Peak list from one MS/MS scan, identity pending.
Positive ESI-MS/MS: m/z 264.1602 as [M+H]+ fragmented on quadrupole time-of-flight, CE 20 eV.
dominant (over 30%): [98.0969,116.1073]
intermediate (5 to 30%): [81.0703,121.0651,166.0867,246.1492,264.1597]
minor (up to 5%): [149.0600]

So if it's [M+H]+, the molecule itself is 264.1602 - 1.0073 = 263.1529 Da.
9 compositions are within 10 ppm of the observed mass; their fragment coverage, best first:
C15H21NO3 +3.0 ppm, 100%
C10H22ClN5O +6.2 ppm, 82%
C8H18FN7O2 +8.8 ppm, 73%
C8H21N7OS +0.4 ppm, 69%
C12H22FNO4 -1.4 ppm, 69%
C15H21NO3 explains the most fragment signal, so it is taken as the formula (+3.0 ppm, 6 rings plus double bonds).
Interpreting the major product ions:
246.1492 C15H20NO2+, loss of water (H2O)
166.0867 C9H12NO2+, loss of C6H10O
121.0651 C8H9O+, loss of C7H13NO2
116.1073 C6H14NO+, loss of C9H8O2
98.0969 C6H12N+, loss of C9H10O3
81.0703 C6H9+, loss of C9H13NO3
Structural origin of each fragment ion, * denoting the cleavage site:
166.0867 *NC(=O)Cc1ccc(C)c(O)c1
121.0651 *Cc1ccc(C)c(O)c1
116.1073 *NC1CCCCC1O
98.0969 *NC1CCCCC1*
Verdict: Cc1ccc(CC(=O)NC2CCCCC2O)cc1O (formula C15H21NO3).
